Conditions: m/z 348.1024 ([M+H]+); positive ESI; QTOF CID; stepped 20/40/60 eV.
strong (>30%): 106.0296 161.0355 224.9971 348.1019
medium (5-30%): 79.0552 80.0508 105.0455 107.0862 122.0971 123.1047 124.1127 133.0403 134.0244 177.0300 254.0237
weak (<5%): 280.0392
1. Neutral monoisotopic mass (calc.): 347.0940
2. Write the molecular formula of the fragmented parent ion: C16H18N3O4S+
3. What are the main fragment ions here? 254.0237 C9H8N3O4S+; 224.9971 C8H5N2O4S+; 161.0355 C8H5N2O2+; 124.1127 C8H14N+; 79.0552 C6H7+
4. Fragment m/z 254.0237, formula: C9H8N3O4S+
5. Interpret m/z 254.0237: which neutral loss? C7H10
6. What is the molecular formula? C16H17N3O4S
7. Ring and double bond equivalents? 10
8. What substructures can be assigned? sulfonamide; benzene ring; pyrimidine
9. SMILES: O=c1[nH]c(=O)c2cc(S(=O)(=O)N3CC4C5CCC(C5)C43)ccc2[nH]1
